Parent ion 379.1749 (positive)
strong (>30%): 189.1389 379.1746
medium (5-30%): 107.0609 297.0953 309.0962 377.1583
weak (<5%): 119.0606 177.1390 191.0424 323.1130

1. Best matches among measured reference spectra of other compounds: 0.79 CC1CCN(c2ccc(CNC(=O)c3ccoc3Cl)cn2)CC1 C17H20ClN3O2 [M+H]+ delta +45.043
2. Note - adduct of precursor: [M+H]+
3. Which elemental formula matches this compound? C19H21F3N4O
4. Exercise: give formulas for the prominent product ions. 309.0962 C14H12F3N4O+, 189.1389 C12H17N2+, 107.0609 C6H7N2+
5. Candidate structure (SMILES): O=C(NCc1ccc(N2CCCCCC2)nc1)c1ccc(C(F)(F)F)nc1
6. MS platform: Bruker timsTOF Pro 2
7. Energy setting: 40 eV
8. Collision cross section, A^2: 198.3
